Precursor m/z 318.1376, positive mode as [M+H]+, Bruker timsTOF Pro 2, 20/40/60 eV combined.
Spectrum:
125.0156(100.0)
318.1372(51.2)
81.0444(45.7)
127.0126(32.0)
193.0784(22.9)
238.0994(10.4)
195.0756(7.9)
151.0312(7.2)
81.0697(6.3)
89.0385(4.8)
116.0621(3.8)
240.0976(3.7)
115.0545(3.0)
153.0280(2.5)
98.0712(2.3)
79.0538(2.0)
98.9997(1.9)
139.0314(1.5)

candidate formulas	C17H20ClN3O (+2.6 ppm), C11H22ClF2N3O3 (-4.6 ppm), C12H22F3NO3S (+9.7 ppm); 41 CHNOPSFCl formulas within 10 ppm
formula	C17H20ClN3O
precursor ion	C17H21ClN3O+
fragments	238.0994 C13H17ClNO+, 193.0784 C12H14Cl+, 151.0312 C9H8Cl+, 125.0156 C7H6Cl+, 81.0444 C4H5N2+
diagnostic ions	125.0156 = chlorobenzyl
groups	amide; benzene ring; imidazole; aryl chloride
smiles	O=C(NCc1c[nH]cn1)C1(c2cccc(Cl)c2)CCCCC1
name	1-(3-chlorophenyl)-N-[(1H-imidazol-4-yl)methyl]cyclohexane-1-carboxamide
